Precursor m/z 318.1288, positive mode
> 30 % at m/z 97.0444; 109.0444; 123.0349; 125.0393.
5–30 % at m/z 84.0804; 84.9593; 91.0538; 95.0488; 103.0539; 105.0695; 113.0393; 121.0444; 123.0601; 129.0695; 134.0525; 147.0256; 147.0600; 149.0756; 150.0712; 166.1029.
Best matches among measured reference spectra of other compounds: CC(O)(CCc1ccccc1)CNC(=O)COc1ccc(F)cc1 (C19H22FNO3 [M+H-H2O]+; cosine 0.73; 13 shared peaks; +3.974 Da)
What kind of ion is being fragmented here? [M+H]+
Exact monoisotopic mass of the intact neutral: 317.1227
Candidate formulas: C11H14F3N7O (+1.0 ppm), C10H25Cl2N5S (+2.4 ppm), C18H17F2NO2 (-3.8 ppm); 25 CHNOPSFCl formulas within 5 ppm
MolecularFormula: C18H17F2NO2
Identify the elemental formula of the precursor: C18H18F2NO2+
From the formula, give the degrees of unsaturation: 10
Annotation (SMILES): O=C(COc1ccc(F)cc1)NCC1(c2ccc(F)cc2)CC1
MS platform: Orbitrap ID-X
Which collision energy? NCE 60
